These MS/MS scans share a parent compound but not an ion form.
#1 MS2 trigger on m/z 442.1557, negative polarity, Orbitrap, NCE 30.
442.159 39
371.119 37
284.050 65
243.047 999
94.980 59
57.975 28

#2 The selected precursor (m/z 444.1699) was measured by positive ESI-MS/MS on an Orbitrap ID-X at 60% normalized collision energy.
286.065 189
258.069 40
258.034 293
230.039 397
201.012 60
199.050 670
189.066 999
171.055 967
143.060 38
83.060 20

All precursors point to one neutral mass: 443.1630 from 442.1557 as [M-H]-, 443.1626 from 444.1699 as [M+H]+.
Question: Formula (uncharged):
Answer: C21H25N5O4S
Question: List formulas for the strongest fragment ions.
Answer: from the [M-H]- precursor, 284.050 C14H10N3O2S-
Question: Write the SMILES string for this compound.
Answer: CCOC(=O)N1CCN(C(=O)CSc2nc3c([nH]c4ccccc43)c(=O)n2CC)CC1
